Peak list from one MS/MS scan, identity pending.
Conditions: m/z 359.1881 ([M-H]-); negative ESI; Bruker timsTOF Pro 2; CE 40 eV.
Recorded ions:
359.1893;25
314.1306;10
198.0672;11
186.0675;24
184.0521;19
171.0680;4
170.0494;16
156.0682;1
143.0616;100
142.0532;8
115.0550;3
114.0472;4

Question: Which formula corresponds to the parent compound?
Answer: C22H24N4O
Question: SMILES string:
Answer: CN(C)C1(CNC(=O)c2c[nH]nc2-c2ccccc2)Cc2ccccc2C1
Question: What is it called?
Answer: N-{[2-(dimethylamino)-2,3-dihydro-1H-inden-2-yl]methyl}-3-phenyl-1H-pyrazole-4-carboxamide
